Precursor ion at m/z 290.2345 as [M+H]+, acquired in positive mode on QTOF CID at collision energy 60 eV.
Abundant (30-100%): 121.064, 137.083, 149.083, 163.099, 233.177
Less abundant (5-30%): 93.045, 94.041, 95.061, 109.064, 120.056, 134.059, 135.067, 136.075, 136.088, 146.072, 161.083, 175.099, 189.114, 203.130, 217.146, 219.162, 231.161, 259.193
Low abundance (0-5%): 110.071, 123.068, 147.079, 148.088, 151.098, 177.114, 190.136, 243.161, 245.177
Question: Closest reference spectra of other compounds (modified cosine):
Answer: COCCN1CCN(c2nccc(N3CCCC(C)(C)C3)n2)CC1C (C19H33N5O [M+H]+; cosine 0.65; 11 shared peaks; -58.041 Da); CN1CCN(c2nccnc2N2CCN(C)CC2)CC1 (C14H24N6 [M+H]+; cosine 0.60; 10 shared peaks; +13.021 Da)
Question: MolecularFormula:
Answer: C16H27N5
Question: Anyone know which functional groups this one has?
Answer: tertiary amine; piperidine; piperazine; pyrimidine
Question: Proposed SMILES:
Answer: CN1CCN(c2nccc(N3CCCC(C)(C)C3)n2)CC1
